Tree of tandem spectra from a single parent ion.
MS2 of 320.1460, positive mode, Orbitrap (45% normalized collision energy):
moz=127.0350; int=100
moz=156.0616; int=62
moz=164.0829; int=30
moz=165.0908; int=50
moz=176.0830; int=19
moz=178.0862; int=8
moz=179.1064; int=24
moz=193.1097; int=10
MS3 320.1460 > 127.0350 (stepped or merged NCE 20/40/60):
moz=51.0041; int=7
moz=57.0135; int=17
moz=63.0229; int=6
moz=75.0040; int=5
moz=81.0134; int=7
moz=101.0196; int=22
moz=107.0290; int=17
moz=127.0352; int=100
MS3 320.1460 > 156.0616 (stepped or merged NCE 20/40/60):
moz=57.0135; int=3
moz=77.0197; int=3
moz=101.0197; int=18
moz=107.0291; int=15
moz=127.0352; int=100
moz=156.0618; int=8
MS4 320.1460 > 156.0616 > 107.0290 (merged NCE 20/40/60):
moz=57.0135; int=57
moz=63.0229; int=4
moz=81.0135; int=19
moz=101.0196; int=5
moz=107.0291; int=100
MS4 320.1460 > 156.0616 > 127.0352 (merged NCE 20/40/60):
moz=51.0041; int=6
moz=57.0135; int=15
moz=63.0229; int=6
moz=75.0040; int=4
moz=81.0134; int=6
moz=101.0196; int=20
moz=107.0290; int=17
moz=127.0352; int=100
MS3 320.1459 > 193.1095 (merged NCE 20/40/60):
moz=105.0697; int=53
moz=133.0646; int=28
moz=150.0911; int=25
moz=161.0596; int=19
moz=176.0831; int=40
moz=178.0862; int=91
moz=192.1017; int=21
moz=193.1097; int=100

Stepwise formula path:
C18H20F2NO2+ -(C11H15NO2)-> C7H5F2+
C18H20F2NO2+ -(C10H12O2)-> C8H8F2N+ -(CH4FN)-> C7H4F+
C18H20F2NO2+ -(C10H12O2)-> C8H8F2N+ -(CH3N)-> C7H5F2+
C18H20F2NO2+ -(C7H5F2)-> C11H15NO2+
Ion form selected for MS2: [M+H]+
Which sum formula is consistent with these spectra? C18H19F2NO2
2D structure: COc1cc2c(cc1OC)CN(Cc1cc(F)cc(F)c1)CC2
